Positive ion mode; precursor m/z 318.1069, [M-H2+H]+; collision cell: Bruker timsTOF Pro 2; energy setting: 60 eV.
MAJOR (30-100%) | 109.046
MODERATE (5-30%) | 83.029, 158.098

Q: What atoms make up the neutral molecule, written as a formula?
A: C16H18FN3OS
Q: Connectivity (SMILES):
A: c1(NC(=O)C2CCCN2Cc2ccc(F)cc2)ncc(C)s1
Q: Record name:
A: 1-[(4-fluorophenyl)methyl]-N-(5-methyl-1,3-thiazol-2-yl)pyrrolidine-2-carboxamide
